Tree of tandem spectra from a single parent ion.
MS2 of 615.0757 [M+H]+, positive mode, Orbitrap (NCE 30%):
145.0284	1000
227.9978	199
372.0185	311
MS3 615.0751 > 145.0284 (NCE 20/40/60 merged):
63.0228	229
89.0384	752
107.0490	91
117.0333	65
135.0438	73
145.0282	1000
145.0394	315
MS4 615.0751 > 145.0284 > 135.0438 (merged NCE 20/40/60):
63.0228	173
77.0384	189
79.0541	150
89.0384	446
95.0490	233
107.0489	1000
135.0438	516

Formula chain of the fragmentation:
C29H25Cl2N2O7S+ -(C20H20Cl2N2O5S)-> C9H5O2+
{"formula": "C29H24Cl2N2O7S", "smiles": "CS(=O)(=O)c1cccc(CC(NC(=O)c2c(Cl)cc3c(c2Cl)CCN(C(=O)c2ccc4ccoc4c2)C3)C(=O)O)c1", "name": "Lifitegrast"}
